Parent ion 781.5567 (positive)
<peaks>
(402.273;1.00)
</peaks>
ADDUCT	[2M+Na]+
NEUTRAL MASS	379.2835
FORMULA	C21H37N3O3
FRAGMENTS	402.273 C21H37N3NaO3+
INSTRUMENT	Bruker timsTOF Pro 2
COLLISION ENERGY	20/40/60 eV combined
CCS	286.5
